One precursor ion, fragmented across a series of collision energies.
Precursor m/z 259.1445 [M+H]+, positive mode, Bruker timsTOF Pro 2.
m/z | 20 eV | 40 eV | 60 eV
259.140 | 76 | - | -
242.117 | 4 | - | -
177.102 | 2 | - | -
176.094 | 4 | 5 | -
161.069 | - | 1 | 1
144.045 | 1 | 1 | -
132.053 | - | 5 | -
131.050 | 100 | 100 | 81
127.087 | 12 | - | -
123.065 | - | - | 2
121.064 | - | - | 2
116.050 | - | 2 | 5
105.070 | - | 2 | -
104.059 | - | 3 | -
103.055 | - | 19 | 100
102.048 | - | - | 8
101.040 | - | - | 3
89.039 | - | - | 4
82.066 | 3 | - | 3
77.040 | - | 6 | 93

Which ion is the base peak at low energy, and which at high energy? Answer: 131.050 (C9H7O+) and 103.055 (C8H7+), respectively.
fragments: 131.050 C9H7O+; 127.087 C6H11N2O+; 103.055 C8H7+; 77.040 C6H5+
formula: C15H18N2O2
smiles: N1(Cc2coc3ccccc23)CC(C)C(C(N)=O)C1
name: (3S,4S)-1-[(1-benzofuran-3-yl)methyl]-4-methylpyrrolidine-3-carboxamide
